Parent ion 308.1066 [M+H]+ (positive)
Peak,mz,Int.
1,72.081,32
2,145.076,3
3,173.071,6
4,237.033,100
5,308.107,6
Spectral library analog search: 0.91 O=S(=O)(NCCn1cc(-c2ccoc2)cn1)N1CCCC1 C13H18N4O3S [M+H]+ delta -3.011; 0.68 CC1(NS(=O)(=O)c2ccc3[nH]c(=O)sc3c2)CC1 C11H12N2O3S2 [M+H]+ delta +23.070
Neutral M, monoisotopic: 307.0991
Formula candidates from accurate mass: C14H17N3O3S (+0.9 ppm), C9H12F3N7O2 (-3.7 ppm), C19H14FNO2 (-5.0 ppm); 25 CHNOPSFCl formulas within 5 ppm
Molecular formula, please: C14H17N3O3S
Report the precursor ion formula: C14H18N3O3S+
Identify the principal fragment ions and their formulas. 237.033 C10H9N2O3S+; 173.071 C10H9N2O+; 72.081 C4H10N+
What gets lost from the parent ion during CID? C4H9N (pyrrolidine) to 237.033
In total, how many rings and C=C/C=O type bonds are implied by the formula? 8
Write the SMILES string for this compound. O=S(=O)(NCc1ccc(-c2ccco2)nc1)N1CCCC1
Instrument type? Orbitrap ID-X
Collision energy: NCE 30%
